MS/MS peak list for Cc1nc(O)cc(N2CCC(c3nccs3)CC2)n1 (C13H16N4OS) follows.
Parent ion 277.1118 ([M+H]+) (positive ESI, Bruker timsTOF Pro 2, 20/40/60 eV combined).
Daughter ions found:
mass/charge|Abund
82.066|7
86.007|6
98.007|3
123.014|7
124.022|9
125.030|3
126.038|2
136.022|7
137.030|7
138.038|13
150.038|2
152.054|18
167.064|4
169.080|3
193.080|14
219.059|3
277.114|100
